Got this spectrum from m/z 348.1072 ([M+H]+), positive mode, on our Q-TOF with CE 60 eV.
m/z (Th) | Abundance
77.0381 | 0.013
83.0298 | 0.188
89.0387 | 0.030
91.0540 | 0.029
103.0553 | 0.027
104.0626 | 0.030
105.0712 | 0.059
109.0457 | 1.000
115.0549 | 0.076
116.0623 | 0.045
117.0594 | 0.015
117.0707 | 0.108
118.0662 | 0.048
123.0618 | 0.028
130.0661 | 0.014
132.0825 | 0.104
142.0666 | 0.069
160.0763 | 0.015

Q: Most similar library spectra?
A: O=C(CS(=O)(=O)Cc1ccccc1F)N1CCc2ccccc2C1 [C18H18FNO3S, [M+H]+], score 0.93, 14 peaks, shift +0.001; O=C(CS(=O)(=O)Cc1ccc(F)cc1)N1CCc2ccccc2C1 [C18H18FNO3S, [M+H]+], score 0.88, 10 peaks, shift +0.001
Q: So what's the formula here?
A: C18H18FNO3S
Q: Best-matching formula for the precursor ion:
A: C18H19FNO3S+
Q: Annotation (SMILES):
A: O=C(CS(=O)(=O)Cc1cccc(F)c1)N1CCc2ccccc2C1
Q: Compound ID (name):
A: 2-[(3-fluorophenyl)methanesulfonyl]-1-(1,2,3,4-tetrahydroisoquinolin-2-yl)ethan-1-one
